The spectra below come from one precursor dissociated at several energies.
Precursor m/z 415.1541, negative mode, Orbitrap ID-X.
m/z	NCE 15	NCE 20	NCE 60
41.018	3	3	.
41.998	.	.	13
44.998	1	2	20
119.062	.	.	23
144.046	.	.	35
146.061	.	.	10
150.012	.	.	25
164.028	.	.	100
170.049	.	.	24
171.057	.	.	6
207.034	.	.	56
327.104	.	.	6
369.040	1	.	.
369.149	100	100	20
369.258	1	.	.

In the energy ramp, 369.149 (C20H22ClN4O-) starts as the base peak and 164.028 (C9H7ClN-) ends as it.
State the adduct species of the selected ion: [M+HCOO]-. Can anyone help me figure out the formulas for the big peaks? 369.149 C20H22ClN4O-; 207.034 C10H8ClN2O-; 164.028 C9H7ClN-; 150.012 C8H5ClN-; 119.062 C7H7N2-; 41.998 CNO-. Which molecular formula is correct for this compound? C20H23ClN4O. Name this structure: 2-(4-chloro-1H-indol-3-yl)-N-[2-(propan-2-yl)-4,5,6,7-tetrahydro-2H-indazol-7-yl]acetamide. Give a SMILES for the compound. CC(C)n1cc2c(n1)C(NC(=O)Cc1c[nH]c3cccc(Cl)c13)CCC2.
